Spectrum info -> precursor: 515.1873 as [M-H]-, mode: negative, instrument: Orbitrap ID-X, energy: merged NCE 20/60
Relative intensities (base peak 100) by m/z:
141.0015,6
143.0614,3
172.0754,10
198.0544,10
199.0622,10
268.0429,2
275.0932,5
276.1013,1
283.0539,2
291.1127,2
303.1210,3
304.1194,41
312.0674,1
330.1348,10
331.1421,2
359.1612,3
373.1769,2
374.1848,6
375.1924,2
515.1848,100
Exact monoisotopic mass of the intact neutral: 516.1944. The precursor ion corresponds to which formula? C27H27N6O3S-. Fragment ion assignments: 359.1612 C20H19N6O-; 330.1348 C19H16N5O-; 304.1194 C17H14N5O-; 141.0015 C6H5O2S-. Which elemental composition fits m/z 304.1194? C17H14N5O-. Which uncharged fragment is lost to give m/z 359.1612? C7H8O2S. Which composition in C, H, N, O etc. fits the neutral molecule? C27H28N6O3S. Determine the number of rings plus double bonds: 17. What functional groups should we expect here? amide; tertiary amine; aniline nitrogen; sulfonamide; benzene ring; piperazine; pyrazole. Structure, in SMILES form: CN1CCN(c2ccc(C(=O)Nc3cc(-c4cccc(NS(=O)(=O)c5ccccc5)c4)[nH]n3)cc2)CC1. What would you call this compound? bpr1j-097.
